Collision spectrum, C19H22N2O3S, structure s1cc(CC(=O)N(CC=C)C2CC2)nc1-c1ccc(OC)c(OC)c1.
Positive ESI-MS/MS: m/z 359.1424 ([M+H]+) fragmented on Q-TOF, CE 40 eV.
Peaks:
> 30 %:
234.0589
5–30 %:
98.0970 164.0713 262.0536
≤ 5 %:
70.9956 203.0406 219.0359
Collision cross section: 188.5
